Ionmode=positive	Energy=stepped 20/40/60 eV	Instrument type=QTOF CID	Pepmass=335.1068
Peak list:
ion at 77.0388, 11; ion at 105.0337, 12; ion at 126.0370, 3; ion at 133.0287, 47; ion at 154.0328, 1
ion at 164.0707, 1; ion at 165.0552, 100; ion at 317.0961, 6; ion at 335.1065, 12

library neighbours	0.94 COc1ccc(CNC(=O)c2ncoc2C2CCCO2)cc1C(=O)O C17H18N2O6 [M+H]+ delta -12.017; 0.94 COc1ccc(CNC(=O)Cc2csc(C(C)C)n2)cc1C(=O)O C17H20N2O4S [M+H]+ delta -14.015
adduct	[M+H]+
candidate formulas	C14H12F2N6O2 (+1.6 ppm), C11H13F3N6O3 (-1.8 ppm), C16H18N2O4S (+2.4 ppm), C17H19FN2S2 (+6.4 ppm); 89 CHNOPSFCl formulas within 10 ppm
formula	C16H18N2O4S
precursor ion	C16H19N2O4S+
fragments	317.0961 C16H17N2O3S+; 165.0552 C9H9O3+; 133.0287 C8H5O2+; 105.0337 C7H5O+; 77.0388 C6H5+
diagnostic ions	105.0337 = benzoyl; 77.0388 = phenyl
groups	carboxylic acid; amide; methoxy; benzene ring; thiazole
smiles	CCc1nc(CC(=O)NCc2ccc(OC)c(C(=O)O)c2)cs1
